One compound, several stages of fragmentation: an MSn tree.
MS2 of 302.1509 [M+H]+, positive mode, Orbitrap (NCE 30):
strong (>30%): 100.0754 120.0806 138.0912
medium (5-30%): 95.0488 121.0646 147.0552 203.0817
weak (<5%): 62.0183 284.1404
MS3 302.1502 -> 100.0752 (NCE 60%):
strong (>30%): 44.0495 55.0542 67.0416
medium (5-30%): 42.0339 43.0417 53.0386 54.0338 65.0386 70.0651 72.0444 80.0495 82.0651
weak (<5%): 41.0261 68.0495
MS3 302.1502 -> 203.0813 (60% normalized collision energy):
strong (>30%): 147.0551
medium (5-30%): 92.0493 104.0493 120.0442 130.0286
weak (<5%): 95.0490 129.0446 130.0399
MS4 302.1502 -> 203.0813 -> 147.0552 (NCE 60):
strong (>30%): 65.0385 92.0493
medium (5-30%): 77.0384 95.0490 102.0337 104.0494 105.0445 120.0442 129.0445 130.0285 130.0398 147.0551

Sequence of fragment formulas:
C16H20N3O3+ -(C11H10N2O2)-> C5H10NO+
C16H20N3O3+ -(C5H9NO)-> C11H11N2O2+ -(C3H4O)-> C8H7N2O+
{"formula": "C16H19N3O3", "np_class": "Alkaloids / Anthranilic acid alkaloids", "smiles": "O=C(CC1NCCCC1O)Cn1cnc2ccccc2c1=O", "name": "Febrifugine"}
